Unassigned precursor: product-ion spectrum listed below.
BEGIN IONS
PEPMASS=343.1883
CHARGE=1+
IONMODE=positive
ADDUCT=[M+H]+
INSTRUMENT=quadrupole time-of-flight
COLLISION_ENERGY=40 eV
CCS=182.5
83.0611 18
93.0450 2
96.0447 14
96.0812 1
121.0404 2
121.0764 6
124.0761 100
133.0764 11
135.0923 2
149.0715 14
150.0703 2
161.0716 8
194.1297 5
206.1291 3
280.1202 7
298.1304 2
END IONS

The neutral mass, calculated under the [M+H]+ assumption, is 343.1883 - 1.0073 = 342.1810 Da.
With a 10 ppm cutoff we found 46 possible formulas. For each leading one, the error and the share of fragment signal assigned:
C14H23FN6O3 -1.6 ppm, 95%
C17H22N6O2 +1.8 ppm, 95%
C15H27N4O3P -3.1 ppm, 98%
C14H26N6O2S -8.1 ppm, 95%
Tied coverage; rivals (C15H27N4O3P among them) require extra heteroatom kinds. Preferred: C17H22N6O2, +1.8 ppm, RDBE 10.
Proposed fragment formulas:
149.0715 C8H9N2O+, loss of C9H14N4O
133.0764 C8H9N2+, loss of C9H14N4O2
124.0761 C7H10NO+, loss of C10H13N5O
96.0447 C5H6NO+, loss of C12H17N5O
83.0611 C4H7N2+, loss of C13H16N4O2
Which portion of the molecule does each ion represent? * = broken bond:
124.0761 *CC1CC(=O)N(CC)C1*
83.0611 *c1nccn1C
Conclusion: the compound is CCN1C(=O)CC(CNC(=O)c2cnc(C)cn2)C1c1nccn1C, formula C17H22N6O2.
Remember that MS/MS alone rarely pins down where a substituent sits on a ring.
